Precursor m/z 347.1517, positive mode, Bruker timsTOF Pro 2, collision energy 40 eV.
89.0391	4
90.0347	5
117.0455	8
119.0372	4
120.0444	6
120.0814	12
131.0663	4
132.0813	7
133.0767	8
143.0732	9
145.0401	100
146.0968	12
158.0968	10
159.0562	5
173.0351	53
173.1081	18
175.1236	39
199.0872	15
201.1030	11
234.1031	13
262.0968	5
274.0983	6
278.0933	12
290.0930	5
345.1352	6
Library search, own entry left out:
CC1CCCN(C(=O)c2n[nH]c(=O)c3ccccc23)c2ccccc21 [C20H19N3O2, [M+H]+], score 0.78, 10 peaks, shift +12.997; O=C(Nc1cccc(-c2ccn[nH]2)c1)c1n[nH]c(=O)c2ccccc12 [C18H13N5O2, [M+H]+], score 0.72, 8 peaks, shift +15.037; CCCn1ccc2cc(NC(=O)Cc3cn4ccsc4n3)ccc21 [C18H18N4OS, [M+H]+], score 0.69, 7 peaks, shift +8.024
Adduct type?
[M+H]+
Neutral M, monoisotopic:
346.1430
Candidate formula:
C20H18N4O2
Looking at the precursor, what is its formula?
C20H19N4O2+
Assign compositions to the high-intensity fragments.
199.0872 C12H11N2O+; 175.1236 C11H15N2+; 173.1081 C11H13N2+; 173.0351 C9H5N2O2+; 145.0401 C8H5N2O+
Notes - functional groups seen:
amide; tertiary amine; benzene ring
Inferred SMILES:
O=C(Nc1cccc2c1CN(C1CC1)C2)c1n[nH]c2ccccc2c1=O
